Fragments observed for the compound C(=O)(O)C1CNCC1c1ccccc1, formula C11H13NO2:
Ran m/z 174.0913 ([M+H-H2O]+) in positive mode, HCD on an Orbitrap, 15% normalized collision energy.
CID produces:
```text
(129.070 14)
(131.086 2)
(145.065 18)
(174.091 100)
```
